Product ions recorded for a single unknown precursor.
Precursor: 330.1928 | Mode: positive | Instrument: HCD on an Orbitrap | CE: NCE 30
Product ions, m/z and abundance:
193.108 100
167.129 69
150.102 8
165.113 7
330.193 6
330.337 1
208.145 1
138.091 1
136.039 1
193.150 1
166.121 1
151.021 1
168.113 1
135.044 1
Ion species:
[M+H]+
How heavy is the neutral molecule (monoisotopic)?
329.1852
Molecular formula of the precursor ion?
C17H24N5O2+
Major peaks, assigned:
193.108 C9H13N4O+; 167.129 C8H15N4+; 165.113 C8H13N4+; 150.102 C8H12N3+
Suggest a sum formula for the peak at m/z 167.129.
C8H15N4+
What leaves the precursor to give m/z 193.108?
C8H11NO
What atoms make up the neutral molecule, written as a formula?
C17H23N5O2
In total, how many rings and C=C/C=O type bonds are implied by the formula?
9
Q: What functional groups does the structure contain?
urea, benzene ring, pyrimidine
Suggested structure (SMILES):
CCOc1ccccc1NC(=O)NCc1cc(C)nc(N(C)C)n1
